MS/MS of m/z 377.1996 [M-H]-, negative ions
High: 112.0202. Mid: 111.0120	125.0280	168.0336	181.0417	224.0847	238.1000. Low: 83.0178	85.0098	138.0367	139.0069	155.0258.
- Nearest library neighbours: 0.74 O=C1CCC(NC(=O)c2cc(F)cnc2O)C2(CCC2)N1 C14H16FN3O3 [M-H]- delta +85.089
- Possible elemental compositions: C19H27FN4O3 (+0.4 ppm), C22H26N4O2 (+3.4 ppm), C18H31FO7 (+4.0 ppm); 50 CHNOPSFCl formulas within 10 ppm
- Identify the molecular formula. C19H27FN4O3
- Ion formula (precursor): C19H26FN4O3-
- For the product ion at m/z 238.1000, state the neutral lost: C8H13NO
- Enter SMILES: CC1CCC(NC(=O)CN2CCN(C(=O)c3cc(F)c[nH]c3=O)CC2)CC1
- Instrument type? Bruker timsTOF Pro 2
- Collision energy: 60 eV
- Collision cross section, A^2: 190.8
